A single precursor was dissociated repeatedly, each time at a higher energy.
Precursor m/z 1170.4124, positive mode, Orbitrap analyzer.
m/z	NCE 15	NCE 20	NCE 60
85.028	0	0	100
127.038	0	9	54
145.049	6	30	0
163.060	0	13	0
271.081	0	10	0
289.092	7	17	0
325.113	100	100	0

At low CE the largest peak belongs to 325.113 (C12H21O10+); by high CE, 85.028 (C4H5O2+) is largest.
1. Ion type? [M+NH4]+
2. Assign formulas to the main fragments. 325.113 C12H21O10+, 289.092 C12H17O8+, 163.060 C6H11O5+, 145.049 C6H9O4+, 127.038 C6H7O3+, 85.028 C4H5O2+
3. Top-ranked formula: C42H72O36
4. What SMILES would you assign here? C1(O)C(CO)OC(CO)(OCC2(OCC3(OCC4(OCC5(OCC6(OC7OC(CO)C(O)C(O)C7O)OC(CO)C(O)C6O)OC(CO)C(O)C5O)OC(CO)C(O)C4O)OC(CO)C(O)C3O)OC(CO)C(O)C2O)C1O
5. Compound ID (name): 1-Kestoheptaose
